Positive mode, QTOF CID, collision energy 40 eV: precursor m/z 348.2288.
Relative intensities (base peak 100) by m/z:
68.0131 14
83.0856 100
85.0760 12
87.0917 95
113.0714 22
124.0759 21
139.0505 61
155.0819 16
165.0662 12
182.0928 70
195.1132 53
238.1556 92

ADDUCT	[M+H]+
NEUTRAL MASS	347.2209
PRECURSOR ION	C19H30N3O3+
FRAGMENTS	238.1556 C12H20N3O2+, 87.0917 C4H11N2+, 83.0856 C6H11+
FORMULA	C19H29N3O3
RDBE	7
GROUPS	amide, piperazine
SMILES	CCC(C)c1cc(C(=O)N2CCN(C(=O)CC3CCCC3)CC2)on1
